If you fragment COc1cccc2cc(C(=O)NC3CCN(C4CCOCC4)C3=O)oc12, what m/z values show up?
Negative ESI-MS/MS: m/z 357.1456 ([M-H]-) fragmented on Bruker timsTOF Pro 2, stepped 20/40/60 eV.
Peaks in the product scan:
weak (0-5%): 357.144 311.141 140.072 124.078
medium (5-30%): 271.145 245.165 141.103
strong (30-100%): 289.156
Ion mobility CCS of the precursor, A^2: 183.7
